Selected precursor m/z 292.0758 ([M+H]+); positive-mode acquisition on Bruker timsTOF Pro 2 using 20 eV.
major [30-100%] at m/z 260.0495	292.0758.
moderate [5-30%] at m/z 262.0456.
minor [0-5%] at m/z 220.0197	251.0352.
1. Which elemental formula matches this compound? C13H13N3O3S
2. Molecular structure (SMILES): C=CCSc1nc2nc(C)cc(C(=O)OC)c2c(=O)[nH]1
